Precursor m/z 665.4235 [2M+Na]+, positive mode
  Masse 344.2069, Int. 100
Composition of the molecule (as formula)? C16H27N5O2
RDBE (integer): 6
MS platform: Bruker timsTOF Pro 2
Collision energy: 20 eV
Collision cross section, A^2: 257.6
